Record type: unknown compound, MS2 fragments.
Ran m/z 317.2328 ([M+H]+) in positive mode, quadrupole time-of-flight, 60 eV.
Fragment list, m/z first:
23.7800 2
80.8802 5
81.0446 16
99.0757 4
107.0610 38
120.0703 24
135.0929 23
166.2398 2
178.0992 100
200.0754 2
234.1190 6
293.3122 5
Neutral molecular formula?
C18H28N4O
What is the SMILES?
O=C(NCc1cnc2n1CCCC2)N1CCC2(CCCCC2)C1
